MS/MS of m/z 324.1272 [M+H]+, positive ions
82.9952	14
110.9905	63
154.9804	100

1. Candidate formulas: C15H19FN3O2P (+0.1 ppm), C9H21N7O2S2 (+0.3 ppm), C16H21NO4S (+2.5 ppm), C12H21NO9 (-5.3 ppm), C9H15F6N5O (+5.7 ppm); 44 CHNOPSFCl formulas within 10 ppm
2. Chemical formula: C16H21NO4S
3. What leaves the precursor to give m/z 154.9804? C10H19NO
4. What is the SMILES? c1cc(C(=O)O)sc1C(=O)N1CCC(OC2CCCC2)CC1
5. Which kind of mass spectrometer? Bruker timsTOF Pro 2
6. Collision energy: 60 eV
7. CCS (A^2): 181.2
